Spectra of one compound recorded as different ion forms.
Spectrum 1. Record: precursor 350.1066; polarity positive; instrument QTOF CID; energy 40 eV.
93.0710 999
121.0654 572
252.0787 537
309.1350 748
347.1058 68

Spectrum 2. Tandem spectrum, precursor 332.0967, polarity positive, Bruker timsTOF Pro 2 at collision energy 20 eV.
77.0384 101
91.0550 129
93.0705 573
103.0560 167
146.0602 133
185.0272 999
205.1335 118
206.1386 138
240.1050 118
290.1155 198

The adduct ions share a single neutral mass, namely 349.0993 from 350.1066 as [M+H]+; 349.1000 from 332.0967 as [M+H-H2O]+.
{"formula": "C17H19NO5S", "fragments": "from the [M+H]+ precursor, 121.0654 C8H9O+, 93.0710 C7H9+", "smiles": "COc1ccc(C)cc1S(=O)(=O)NCc1ccccc1CC(=O)O"}
